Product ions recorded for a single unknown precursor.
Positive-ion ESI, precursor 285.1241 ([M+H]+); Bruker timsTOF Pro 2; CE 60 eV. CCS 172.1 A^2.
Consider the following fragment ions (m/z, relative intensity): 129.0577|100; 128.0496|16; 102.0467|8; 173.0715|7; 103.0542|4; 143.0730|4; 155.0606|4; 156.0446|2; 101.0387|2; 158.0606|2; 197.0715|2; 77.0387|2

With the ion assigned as [M+H]+, the free molecule has mass 285.1241 - 1.0073 = 284.1168.
Only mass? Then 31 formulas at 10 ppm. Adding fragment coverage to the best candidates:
C7H18FN6O3P +2.2 ppm, 95%
C16H16N2O3 +2.6 ppm, 100%
C14H13FN6 -6.2 ppm, 91%
C10H17N6O2P +6.2 ppm, 96%
C9H13FN8O2 +8.0 ppm, 100%
Rather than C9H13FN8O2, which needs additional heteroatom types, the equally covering C16H16N2O3 is selected (+2.6 ppm, RDBE 10).
Product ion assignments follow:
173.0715 C10H9N2O+, loss of C6H8O2
155.0606 C10H7N2+, loss of C6H10O3
129.0577 C9H7N+, loss of C7H10NO3
128.0496 C9H6N+, loss of C7H11NO3
Proposed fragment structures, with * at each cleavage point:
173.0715 *NC(=O)c1cccc2cnccc12
129.0577 *c1cccc2cnccc12
128.0496 *c1cccc2cnccc12
Formula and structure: C16H16N2O3; O=C(NC(CC1CC1)C(=O)O)c1cccc2cnccc12
